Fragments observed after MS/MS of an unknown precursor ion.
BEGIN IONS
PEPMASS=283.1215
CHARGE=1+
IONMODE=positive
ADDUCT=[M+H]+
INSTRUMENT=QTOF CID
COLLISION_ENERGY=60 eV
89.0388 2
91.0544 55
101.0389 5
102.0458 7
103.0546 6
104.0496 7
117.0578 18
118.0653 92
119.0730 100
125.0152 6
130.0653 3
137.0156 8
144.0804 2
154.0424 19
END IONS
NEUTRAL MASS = 282.1135
PRECURSOR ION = C14H20ClN2O2+
FRAGMENTS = 119.0730 C8H9N+; 118.0653 C8H8N+; 91.0544 C7H7+
DIAGNOSTIC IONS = 125.0152 = chlorobenzyl; 91.0544 = benzyl/tropylium
FORMULA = C14H19ClN2O2
RDBE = 6
GROUPS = amide, primary amine, benzene ring, morpholine, aryl chloride
SMILES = CC(N)C(=O)N1CC(c2ccccc2Cl)OCC1C
